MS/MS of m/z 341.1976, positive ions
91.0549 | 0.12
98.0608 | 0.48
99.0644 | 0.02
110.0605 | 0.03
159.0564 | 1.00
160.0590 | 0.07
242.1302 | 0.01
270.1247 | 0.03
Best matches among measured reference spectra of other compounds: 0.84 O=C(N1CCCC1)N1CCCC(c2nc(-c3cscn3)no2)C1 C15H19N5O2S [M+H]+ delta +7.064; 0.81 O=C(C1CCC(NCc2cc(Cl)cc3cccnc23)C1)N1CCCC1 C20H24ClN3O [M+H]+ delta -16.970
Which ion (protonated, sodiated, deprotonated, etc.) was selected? [M+H]+
Molecule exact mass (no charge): 340.1899
Candidate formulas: C11H26ClFN8O (+0.3 ppm), C19H24N4O2 (+1.2 ppm), C15H29FO7 (+1.7 ppm), C14H25ClN8 (+3.7 ppm), C19H29FO2S (+9.1 ppm); 38 CHNOPSFCl formulas within 10 ppm
What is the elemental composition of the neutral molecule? C19H24N4O2
MS2 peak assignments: 159.0564 C9H7N2O+; 98.0608 C5H8NO+; 91.0549 C7H7+
Ring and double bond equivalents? 10
Assigned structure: Cc1cccc(-c2noc(C3CCN(C(=O)N4CCCC4)CC3)n2)c1
Instrument: Bruker timsTOF Pro 2
CE: 40 eV
Collision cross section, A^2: 181.5
